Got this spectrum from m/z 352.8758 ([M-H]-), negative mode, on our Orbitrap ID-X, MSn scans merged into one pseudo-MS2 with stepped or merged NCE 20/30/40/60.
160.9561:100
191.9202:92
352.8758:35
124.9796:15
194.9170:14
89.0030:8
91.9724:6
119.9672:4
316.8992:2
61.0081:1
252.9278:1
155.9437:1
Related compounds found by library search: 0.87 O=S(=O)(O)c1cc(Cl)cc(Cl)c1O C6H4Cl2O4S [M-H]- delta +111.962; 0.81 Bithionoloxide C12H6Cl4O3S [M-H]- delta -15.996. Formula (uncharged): C12H6Cl4O2S. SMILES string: Oc1c(Cl)cc(Cl)cc1Sc1cc(Cl)cc(Cl)c1O. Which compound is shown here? bithionol.
